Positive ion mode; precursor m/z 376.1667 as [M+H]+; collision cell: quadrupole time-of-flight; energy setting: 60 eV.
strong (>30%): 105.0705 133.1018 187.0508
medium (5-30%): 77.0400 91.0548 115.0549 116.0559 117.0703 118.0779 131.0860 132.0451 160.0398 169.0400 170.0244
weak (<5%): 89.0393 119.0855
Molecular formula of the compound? C22H21N3O3. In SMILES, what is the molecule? Cc1ccc(C)c(C(C)NC(=O)Cn2cnc3c(oc4ccccc43)c2=O)c1.
